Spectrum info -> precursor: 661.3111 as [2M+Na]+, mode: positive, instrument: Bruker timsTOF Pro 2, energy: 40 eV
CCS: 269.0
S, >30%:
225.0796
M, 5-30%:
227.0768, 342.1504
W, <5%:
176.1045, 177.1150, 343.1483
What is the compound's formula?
C18H25NO2S
Give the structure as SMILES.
CC1CCN(C(=O)C(C)S(=O)CC=Cc2ccccc2)CC1
